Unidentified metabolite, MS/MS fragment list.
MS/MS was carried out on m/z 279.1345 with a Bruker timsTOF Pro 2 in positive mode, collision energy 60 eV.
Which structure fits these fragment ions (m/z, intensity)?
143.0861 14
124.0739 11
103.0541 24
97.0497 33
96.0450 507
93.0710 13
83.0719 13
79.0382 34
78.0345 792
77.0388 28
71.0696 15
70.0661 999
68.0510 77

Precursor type [M+H]+; M(neutral) = 279.1345 - 1.0073 = 278.1272 Da.
19 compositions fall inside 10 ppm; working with C14H18N2O4 (+2.0 ppm; RDBE 7).
Reading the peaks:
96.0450 C5H6NO+, loss of C9H13NO3
78.0345 C5H4N+, loss of C9H15NO4
70.0661 C4H8N+, loss of C10H11NO4; pyrrolinium (proline/pyrrolidine immonium)
68.0510 C4H6N+, loss of C10H13NO4
Possible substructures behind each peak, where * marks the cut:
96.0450 *Oc1ccccn1
78.0345 *c1ccccn1
70.0661 *C1CCN(*)C1
68.0510 *C1CCN(*)C1
The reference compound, O=C(N1CCC(Oc2ccccn2)C1)C1(O)CCOC1, has the formula C14H18N2O4.
